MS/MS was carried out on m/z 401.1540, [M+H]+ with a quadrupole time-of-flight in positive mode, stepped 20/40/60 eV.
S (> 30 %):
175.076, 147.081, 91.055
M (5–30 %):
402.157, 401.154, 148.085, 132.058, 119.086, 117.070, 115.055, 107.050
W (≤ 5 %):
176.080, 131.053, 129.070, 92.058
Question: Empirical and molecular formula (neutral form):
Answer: C21H24N2O4S
Question: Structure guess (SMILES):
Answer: COc1ccccc1C1(C(=O)N2CCN(S(C)(=O)=O)c3ccccc3C2)CC1
